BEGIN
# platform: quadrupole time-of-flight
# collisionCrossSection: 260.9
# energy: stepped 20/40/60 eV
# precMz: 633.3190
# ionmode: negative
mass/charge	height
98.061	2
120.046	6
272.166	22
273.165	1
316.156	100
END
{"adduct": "[2M-H]-", "formula": "C18H23NO4", "fragments": "316.156 C18H22NO4-; 272.166 C17H22NO2-; 120.046 C7H6NO-", "groups": "carboxylic acid; amide; benzene ring; piperidine", "name": "3-[4-(cyclopentyloxy)piperidine-1-carbonyl]benzoic acid", "smiles": "O=C(O)c1cccc(C(=O)N2CCC(OC3CCCC3)CC2)c1"}
